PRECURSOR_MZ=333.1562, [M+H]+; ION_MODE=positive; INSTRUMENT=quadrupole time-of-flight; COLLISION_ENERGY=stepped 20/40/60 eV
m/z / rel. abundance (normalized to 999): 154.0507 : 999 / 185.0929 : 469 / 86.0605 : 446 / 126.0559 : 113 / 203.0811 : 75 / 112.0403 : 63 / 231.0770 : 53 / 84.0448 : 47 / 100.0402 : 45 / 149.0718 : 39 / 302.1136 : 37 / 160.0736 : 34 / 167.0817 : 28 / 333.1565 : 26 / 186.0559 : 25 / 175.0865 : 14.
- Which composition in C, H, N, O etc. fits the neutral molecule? C16H20N4O4
- Detected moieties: amide, methoxy, benzene ring
- Putative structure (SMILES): O(C)c1ccc(-c2noc(CCC(=O)NCCC(=O)NC)n2)cc1
